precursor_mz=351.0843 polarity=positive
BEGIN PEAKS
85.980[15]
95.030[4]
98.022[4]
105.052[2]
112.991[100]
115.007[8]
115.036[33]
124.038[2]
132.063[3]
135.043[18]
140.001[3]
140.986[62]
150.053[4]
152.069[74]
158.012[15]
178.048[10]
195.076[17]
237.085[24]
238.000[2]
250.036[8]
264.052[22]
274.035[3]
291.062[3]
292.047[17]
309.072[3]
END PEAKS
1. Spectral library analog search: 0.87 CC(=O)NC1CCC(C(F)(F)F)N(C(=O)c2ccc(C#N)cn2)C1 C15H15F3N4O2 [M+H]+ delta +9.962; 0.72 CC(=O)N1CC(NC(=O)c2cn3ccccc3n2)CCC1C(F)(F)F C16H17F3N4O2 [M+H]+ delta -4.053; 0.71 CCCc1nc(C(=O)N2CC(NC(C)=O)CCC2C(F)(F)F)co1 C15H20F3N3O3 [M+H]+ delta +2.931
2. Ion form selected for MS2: [M+H]+
3. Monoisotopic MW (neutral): 350.0757
4. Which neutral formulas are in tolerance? C13H14ClF3N4O2 (+3.7 ppm), C8H15Cl2F3N8 (+6.1 ppm), C14H9F3N6O2 (+8.9 ppm); 124 CHNOPSFCl formulas within 10 ppm
5. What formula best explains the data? C13H14ClF3N4O2
6. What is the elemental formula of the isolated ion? C13H15ClF3N4O2+
7. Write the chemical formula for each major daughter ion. 292.047 C11H10ClF3N3O+, 264.052 C12H11ClN3O2+, 237.085 C9H12F3N2O2+, 178.048 C7H7F3NO+, 152.069 C6H9F3N+
8. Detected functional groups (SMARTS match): amide, piperidine, pyrimidine, trifluoromethyl, aryl chloride
9. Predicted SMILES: CC(=O)NC1CCC(C(F)(F)F)N(C(=O)c2ncncc2Cl)C1
10. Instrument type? Bruker timsTOF Pro 2
11. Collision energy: 40 eV
12. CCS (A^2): 166.3
